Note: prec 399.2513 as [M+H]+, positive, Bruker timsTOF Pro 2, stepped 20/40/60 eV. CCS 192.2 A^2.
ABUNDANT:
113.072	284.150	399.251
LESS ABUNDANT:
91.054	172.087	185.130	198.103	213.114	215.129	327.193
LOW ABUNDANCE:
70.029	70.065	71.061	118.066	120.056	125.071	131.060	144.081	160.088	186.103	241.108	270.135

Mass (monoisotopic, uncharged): 398.2430. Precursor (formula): C21H31N6O2+. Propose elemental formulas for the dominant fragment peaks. 327.193 C17H23N6O+; 284.150 C15H18N5O+; 215.129 C12H15N4+; 213.114 C12H13N4+; 185.130 C9H17N2O2+; 172.087 C10H10N3+; 113.072 C5H9N2O+; 91.054 C7H7+. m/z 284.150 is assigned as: C15H18N5O+. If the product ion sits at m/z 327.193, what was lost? C4H8O. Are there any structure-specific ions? 91.054 = benzyl/tropylium. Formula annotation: C21H30N6O2. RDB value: 10. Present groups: tertiary amine; urea; benzene ring; morpholine. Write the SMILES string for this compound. CC1(C)COCCN1CCNC(=O)N1CCn2c(Cc3ccccc3)nnc2C1.
